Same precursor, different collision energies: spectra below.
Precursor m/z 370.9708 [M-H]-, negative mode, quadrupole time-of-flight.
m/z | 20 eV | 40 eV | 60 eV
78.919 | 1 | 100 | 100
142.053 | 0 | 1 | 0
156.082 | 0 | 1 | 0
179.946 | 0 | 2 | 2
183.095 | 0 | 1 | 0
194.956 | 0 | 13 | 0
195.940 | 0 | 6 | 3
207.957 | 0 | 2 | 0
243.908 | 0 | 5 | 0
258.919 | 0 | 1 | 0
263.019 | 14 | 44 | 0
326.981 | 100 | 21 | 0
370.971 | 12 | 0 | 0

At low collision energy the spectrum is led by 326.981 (C12H12BrN2O2S-); at high energy, 78.919 (Br-) takes over.
FORMULA	C13H13BrN2O4S
SMILES	N#Cc1ccc(S(=O)(=O)N2CCCC(C(=O)O)C2)cc1Br
